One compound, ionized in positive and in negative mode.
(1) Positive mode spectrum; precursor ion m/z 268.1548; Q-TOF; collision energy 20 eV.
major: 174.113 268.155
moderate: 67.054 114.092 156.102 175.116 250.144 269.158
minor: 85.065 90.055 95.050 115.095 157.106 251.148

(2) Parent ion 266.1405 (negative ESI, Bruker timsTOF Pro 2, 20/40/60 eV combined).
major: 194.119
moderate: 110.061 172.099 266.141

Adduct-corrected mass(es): 267.1475 from 268.1548 as [M+H]+, 267.1478 from 266.1405 as [M-H]-.
Formula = C14H21NO4
Fragments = from the [M-H]- precursor, 194.119 C11H16NO2-, 172.099 C8H14NO3-, 110.061 C6H8NO-
Smiles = O=C(O)CCN(CC1CCCO1)C(=O)C1CC=CC1
